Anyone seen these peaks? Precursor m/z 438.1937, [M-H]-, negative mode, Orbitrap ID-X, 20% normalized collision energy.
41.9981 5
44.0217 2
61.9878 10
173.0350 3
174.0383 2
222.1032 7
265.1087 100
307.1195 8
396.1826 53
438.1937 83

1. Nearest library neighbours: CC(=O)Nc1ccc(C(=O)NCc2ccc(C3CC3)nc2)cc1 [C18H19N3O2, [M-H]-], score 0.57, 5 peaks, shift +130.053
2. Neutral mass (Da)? 439.2008
3. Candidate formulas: C17H27FN9O2P (+0.1 ppm), C26H25N5O2 (+0.3 ppm), C13H32F2N5O7P (+0.5 ppm), C23H34FNO2S2 (-1.2 ppm), C16H32F3NO9 (-4.4 ppm); 64 CHNOPSFCl formulas within 5 ppm
4. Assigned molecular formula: C26H25N5O2
5. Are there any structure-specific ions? 41.9981 = cyanate
6. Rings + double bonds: 17
7. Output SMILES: CC(=O)N1CCC(NC(=O)c2cc(-c3ccccc3)nc3c2c(C)nn3C)c2ccccc21
